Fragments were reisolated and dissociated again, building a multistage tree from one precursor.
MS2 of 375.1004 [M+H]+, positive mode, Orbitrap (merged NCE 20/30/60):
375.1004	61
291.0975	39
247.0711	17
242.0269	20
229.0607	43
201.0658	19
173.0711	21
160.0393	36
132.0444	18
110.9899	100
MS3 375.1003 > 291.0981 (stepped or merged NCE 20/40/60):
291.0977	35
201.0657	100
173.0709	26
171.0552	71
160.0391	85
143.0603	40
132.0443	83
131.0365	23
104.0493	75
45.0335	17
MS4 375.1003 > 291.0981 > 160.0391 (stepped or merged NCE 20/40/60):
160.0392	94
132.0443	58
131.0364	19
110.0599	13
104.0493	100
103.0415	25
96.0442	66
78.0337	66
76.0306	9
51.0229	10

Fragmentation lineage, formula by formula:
C18H19N2O5S+ -(C4H4S)-> C14H15N2O5+ -(C5H9NO3)-> C9H6NO2+
FORMULA	C18H18N2O5S
SMILES	O=C(C1=C(O)C(=O)N(CCOCCO)C1c1ccccn1)c1cccs1
NAME	4-hydroxy-1-[2-(2-hydroxyethoxy)ethyl]-2-pyridin-2-yl-3-(thiophene-2-carbonyl)-2H-pyrrol-5-one
